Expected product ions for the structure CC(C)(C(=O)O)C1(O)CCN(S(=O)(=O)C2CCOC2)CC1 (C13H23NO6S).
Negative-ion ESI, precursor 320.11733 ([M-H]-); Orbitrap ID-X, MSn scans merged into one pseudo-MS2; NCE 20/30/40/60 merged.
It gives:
41.00310, 95 / 61.97051, 40 / 63.96216, 34 / 69.03444, 492 / 78.97332, 25 / 79.98114, 85 / 87.04464, 1000 / 150.02290, 62 / 232.06430, 223 / 320.11672, 974
